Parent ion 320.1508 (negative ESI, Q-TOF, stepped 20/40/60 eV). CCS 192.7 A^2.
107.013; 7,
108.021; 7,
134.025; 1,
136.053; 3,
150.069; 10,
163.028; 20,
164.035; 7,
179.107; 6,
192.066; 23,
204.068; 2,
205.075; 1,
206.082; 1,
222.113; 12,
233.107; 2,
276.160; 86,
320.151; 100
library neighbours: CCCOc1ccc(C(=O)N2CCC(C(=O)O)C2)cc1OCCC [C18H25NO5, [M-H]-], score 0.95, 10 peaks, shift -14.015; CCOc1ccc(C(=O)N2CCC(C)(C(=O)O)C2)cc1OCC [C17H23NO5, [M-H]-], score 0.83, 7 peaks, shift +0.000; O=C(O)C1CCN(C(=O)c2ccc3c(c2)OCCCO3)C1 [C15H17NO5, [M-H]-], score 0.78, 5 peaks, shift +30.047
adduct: [M-H]-
formula: C17H23NO5
fragments: 276.160 C16H22NO3-, 222.113 C12H16NO3-, 192.066 C10H10NO3-, 179.107 C11H15O2-, 150.069 C9H10O2-, 136.053 C8H8O2-, 108.021 C6H4O2-, 107.013 C6H3O2-
neutral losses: CO2 (carbon dioxide) to 276.160
smiles: CCCOc1ccc(C(=O)N2CCC(C(=O)O)C2)cc1OCC
